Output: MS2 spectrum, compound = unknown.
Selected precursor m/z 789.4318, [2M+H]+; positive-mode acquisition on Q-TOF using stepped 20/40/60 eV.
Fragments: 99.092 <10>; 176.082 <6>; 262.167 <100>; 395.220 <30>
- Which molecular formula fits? C21H26N6O2
- Molecular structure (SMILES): N1(Cc2cc(-c3cnn(C)c3C)no2)CCN(C(=O)Nc2cccc(C)c2)CC1
